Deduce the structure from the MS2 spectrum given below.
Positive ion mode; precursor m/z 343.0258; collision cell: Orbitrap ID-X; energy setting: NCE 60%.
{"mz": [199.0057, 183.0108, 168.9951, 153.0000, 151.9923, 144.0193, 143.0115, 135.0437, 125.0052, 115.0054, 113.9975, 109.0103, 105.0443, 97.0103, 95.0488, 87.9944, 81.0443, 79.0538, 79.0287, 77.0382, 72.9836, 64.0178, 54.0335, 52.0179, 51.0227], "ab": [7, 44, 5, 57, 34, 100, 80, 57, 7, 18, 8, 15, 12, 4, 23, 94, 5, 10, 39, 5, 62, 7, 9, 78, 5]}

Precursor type [M+H]+; M(neutral) = 343.0258 - 1.0073 = 342.0185 Da.
70 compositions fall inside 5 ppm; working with C12H11ClN4O4S (-1.3 ppm; RDBE 9).
Fragment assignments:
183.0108 C8H7O3S+, loss of C4H5ClN4O
143.0115 C4H4ClN4+, loss of C8H8O4S
135.0437 C8H7O2+, loss of C4H5ClN4O2S
95.0488 C6H7O+, loss of C6H5ClN4O3S
79.0287 C4H3N2+, loss of C8H9ClN2O4S
So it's COC(=O)c1ccccc1S(=O)(=O)NNc1ccc(Cl)nn1, which fits C12H11ClN4O4S.
